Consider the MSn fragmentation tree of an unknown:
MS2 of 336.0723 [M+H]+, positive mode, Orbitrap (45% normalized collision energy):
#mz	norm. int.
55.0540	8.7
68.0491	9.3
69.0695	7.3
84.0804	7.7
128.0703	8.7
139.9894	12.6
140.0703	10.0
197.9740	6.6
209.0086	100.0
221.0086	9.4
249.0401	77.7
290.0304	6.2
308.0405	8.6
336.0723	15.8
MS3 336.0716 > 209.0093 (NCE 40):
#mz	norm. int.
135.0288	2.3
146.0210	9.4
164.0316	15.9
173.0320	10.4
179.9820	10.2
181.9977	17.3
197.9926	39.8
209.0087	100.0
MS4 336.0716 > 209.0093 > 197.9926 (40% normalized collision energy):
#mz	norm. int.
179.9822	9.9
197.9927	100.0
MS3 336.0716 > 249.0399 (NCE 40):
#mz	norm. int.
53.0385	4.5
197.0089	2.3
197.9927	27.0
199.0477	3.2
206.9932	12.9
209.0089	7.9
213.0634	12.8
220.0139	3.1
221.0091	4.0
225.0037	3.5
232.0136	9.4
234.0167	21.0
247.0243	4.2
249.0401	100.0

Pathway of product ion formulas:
C13H14ClF3N3O2+ -(C6H9NO2)-> C7H5ClF3N2+
C13H14ClF3N3O2+ -(C3H5NO2)-> C10H9ClF3N2+
1. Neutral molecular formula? C13H13ClF3N3O2
2. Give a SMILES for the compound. C1CC(N2CCOC2=O)CN1c1ncc(C(F)(F)F)cc1Cl
